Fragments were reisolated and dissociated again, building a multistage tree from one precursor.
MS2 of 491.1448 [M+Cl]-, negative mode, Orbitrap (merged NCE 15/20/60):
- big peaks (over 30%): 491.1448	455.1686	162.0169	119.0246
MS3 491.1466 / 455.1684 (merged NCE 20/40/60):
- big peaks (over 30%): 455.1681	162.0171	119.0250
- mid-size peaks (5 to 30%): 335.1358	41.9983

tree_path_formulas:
C24H23ClF3N4O2-, minus ClH gives C24H22F3N4O2-
Suggest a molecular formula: C24H23F3N4O2
Enter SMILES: O=C(Nc1cccnc1)N1CCC(Cc2cccc(Oc3ccc(C(F)(F)F)cn3)c2)CC1
